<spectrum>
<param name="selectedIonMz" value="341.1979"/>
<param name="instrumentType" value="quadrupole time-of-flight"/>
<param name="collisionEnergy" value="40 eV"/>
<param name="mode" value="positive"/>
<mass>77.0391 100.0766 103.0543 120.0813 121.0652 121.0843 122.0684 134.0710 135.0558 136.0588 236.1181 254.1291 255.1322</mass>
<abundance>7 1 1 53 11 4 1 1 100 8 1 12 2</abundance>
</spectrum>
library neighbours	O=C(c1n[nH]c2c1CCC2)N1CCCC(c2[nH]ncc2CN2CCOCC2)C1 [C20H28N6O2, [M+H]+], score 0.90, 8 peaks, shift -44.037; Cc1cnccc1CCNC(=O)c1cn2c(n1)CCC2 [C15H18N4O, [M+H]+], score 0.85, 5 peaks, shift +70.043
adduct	[M+H]+
formula	C19H24N4O2
groups	amide, tertiary amine, benzene ring, morpholine, pyrazole
smiles	O=C(Nc1ccc(CCN2CCOCC2)cc1)c1cc(C2CC2)[nH]n1
name	5-cyclopropyl-N-{4-[2-(morpholin-4-yl)ethyl]phenyl}-1H-pyrazole-3-carboxamide
